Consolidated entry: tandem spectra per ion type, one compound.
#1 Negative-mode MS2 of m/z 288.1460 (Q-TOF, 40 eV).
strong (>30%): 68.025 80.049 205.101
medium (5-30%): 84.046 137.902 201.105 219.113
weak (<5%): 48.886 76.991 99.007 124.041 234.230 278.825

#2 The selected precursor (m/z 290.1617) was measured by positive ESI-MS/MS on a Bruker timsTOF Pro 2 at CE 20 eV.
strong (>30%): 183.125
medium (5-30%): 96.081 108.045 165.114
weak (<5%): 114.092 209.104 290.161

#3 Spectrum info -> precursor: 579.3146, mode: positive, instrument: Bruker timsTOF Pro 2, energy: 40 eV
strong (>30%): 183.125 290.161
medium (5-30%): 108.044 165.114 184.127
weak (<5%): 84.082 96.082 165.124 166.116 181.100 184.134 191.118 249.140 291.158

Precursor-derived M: 289.1533 from 288.1460 as [M-H]-, 289.1544 from 290.1617 as [M+H]+, 289.1537 from 579.3146 as [2M+H]+.
- Formula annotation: C14H19N5O2
- Top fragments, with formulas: from the [M-H]- precursor, 219.113 C12H15N2O2-, 201.105 C12H13N2O-, 84.046 C4H6NO-, 80.049 C5H6N-, 68.025 C2H2N3-
- What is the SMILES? c1(C(=O)N2CCCC(O)(Cn3ccnn3)C2)[nH]ccc1C
- Identify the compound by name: 1-(3-methyl-1H-pyrrole-2-carbonyl)-3-[(1H-1,2,3-triazol-1-yl)methyl]piperidin-3-ol
